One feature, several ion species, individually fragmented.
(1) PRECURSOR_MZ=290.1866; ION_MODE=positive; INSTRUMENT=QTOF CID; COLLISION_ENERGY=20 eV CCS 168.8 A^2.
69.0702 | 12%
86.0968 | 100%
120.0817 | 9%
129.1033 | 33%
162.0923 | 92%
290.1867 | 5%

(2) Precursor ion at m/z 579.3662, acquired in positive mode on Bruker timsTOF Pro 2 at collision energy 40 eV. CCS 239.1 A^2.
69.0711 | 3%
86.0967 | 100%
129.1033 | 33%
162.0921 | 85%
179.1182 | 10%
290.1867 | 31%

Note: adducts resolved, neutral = 289.1793 from 290.1866 as [M+H]+; 289.1795 from 579.3662 as [2M+H]+.
1. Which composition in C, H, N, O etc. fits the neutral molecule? C16H23N3O2
2. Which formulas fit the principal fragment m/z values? from the [M+H]+ precursor, 162.0923 C10H12NO+, 129.1033 C6H13N2O+, 120.0817 C8H10N+, 86.0968 C5H12N+, 69.0702 C5H9+
3. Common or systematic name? N-[3-(1-{[(cyclobutylmethyl)carbamoyl]amino}ethyl)phenyl]acetamide
4. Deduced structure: C1CCC1CNC(=O)NC(C)c1cccc(NC(C)=O)c1
